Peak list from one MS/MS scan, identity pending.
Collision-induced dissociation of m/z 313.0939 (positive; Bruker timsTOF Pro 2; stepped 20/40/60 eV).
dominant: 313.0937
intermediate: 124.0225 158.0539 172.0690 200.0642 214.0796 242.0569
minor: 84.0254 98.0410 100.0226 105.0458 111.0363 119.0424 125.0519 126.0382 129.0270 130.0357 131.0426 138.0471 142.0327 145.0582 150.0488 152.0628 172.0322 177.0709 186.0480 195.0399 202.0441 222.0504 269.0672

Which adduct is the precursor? [M+H]+
Provide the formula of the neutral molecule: C13H14F2N4OS
Proposed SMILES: s1cc(C)nc1C1CN(c2cc(C(F)F)ncn2)CCO1
